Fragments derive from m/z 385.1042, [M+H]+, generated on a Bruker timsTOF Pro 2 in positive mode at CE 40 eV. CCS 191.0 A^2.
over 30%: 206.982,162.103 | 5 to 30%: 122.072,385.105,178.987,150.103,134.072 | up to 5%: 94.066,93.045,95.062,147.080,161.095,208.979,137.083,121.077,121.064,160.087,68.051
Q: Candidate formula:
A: C17H16ClF3N4O
Q: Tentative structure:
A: O=C(NCc1nnc(C2CC2)n1C1CC1)c1ccc(Cl)c(C(F)(F)F)c1
